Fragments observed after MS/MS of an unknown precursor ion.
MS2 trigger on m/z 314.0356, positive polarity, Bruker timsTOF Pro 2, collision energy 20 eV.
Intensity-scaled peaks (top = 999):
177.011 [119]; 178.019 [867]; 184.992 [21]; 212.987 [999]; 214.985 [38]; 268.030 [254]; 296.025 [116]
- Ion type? [M+H]+
- Deduce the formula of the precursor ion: C14H14Cl2NO3+
- Which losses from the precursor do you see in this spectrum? CH2O2 (formic acid (or H2O + CO)) to 268.030
- Give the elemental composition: C14H13Cl2NO3
- Total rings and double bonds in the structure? 8
- SMILES: O=C(NC1(C(=O)O)CC1)C1CC1c1ccc(Cl)cc1Cl
